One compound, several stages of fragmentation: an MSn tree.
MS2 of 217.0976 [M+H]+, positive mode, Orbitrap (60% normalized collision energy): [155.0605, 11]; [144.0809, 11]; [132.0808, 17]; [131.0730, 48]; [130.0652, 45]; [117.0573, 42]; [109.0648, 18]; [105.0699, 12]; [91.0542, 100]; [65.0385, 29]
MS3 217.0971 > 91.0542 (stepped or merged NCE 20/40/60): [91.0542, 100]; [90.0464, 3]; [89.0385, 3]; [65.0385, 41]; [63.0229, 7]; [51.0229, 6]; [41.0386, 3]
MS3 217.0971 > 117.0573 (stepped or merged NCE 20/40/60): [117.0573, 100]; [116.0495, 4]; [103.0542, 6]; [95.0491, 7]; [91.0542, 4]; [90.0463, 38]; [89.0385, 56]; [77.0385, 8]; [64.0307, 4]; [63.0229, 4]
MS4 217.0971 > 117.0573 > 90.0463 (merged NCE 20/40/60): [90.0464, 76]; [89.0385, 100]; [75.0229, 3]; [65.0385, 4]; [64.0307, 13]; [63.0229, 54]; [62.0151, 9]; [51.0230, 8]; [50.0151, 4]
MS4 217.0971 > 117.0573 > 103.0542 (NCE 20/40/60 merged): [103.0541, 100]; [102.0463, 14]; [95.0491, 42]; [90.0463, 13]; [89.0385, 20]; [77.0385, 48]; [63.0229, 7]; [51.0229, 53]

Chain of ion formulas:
C12H13N2O2+ -(C5H6N2O2)-> C7H7+
formula	C12H12N2O2
smiles	c1c(C)cccc1-n1ncc(C(=O)O)c1C
